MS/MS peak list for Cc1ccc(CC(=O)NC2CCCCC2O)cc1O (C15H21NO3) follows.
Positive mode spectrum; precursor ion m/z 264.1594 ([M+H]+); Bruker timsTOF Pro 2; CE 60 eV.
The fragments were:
[121.0654] 791; [103.0547] 411; [102.0470] 63; [98.0969] 215; [93.0706] 75; [91.0549] 294; [81.0704] 334; [79.0548] 182; [77.0392] 999
